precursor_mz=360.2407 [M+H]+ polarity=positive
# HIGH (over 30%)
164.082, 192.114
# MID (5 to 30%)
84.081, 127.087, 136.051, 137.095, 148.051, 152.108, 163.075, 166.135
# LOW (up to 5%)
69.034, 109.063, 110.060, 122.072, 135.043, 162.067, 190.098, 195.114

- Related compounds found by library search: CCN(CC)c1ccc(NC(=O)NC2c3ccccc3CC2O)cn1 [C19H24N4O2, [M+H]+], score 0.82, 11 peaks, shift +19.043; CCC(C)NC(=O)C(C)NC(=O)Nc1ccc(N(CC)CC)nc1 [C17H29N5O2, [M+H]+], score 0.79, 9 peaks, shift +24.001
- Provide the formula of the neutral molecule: C19H29N5O2
- Assign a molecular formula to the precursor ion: C19H30N5O2+
- Formula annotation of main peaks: 192.114 C10H14N3O+, 166.135 C9H16N3+, 164.082 C8H10N3O+
- SMILES: CCN(CC)c1ccc(NC(=O)NC2CCN(C(=O)C3CC3)CC2)cn1
- Identify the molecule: 1-(1-cyclopropanecarbonylpiperidin-4-yl)-3-[6-(diethylamino)pyridin-3-yl]urea
- Which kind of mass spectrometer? Bruker timsTOF Pro 2
- Which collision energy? 40 eV
- CCS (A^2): 190.8
